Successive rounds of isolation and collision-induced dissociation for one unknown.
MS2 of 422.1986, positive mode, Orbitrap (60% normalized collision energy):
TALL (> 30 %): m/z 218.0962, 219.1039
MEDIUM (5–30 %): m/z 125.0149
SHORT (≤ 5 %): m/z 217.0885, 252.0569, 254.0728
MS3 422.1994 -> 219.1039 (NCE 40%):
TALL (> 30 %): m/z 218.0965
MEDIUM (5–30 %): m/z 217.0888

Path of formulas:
C25H29ClN3O+ -(C9H16ClN2O)-> C16H13N+
Determine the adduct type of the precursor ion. [M+H]+. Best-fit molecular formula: C25H28ClN3O. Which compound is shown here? 1-({1-[(3-CHLOROPHENYL)METHYL]-1H-INDOL-2-YL}METHYL)-N-CYCLOPROPYLPIPERIDINE-4-CARBOXAMIDE. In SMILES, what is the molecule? O=C(NC1CC1)C1CCN(Cc2cc3ccccc3n2Cc2cccc(Cl)c2)CC1.
